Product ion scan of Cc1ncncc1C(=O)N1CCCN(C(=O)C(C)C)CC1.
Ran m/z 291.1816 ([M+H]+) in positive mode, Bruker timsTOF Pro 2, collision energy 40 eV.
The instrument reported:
**high (> 30 %)** 121.040 [C6H5N2O+] 178.099 [C9H12N3O+]
**mid (5–30 %)** 93.045 [C5H5N2+] 99.092 [C5H11N2+] 123.056 [C6H7N2O+] 177.103 [C10H13N2O+] 221.141 [C11H17N4O+]
**low (≤ 5 %)** 96.045 [C5H6NO+] 101.108 [C5H13N2+] 150.068 [C7H8N3O+] 204.114 [C11H14N3O+]
